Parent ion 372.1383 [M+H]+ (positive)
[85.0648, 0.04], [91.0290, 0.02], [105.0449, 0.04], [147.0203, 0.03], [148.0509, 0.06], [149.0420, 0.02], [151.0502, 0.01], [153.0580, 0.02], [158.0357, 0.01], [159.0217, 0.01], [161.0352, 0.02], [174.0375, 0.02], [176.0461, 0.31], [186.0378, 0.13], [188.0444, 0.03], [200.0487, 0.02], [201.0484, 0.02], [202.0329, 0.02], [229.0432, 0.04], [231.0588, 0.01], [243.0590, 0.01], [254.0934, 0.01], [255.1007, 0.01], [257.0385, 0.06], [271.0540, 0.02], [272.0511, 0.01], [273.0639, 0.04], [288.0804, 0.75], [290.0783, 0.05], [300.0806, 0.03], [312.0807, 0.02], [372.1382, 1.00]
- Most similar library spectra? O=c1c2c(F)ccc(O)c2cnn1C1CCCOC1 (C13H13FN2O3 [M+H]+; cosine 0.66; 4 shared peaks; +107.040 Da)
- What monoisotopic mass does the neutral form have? 371.1304
- Formulas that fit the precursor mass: C19H21N3O3S (+1.8 ppm), C18H26ClNO3S (-3.1 ppm), C15H22F4NO3P (+9.9 ppm); 96 CHNOPSFCl formulas within 10 ppm
- Molecular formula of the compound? C19H21N3O3S
- Which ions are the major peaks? 288.0804 C14H14N3O2S+; 257.0385 C13H9N2O2S+; 229.0432 C12H9N2OS+; 176.0461 C8H6N3O2+; 148.0509 C7H6N3O+
- Deduced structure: Cc1cc(-c2cc(C(=O)NCC3CCCO3)c3c(C)noc3n2)c(C)s1
- MS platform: Bruker timsTOF Pro 2
- CE: stepped 20/40/60 eV
- Collision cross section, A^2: 193.1
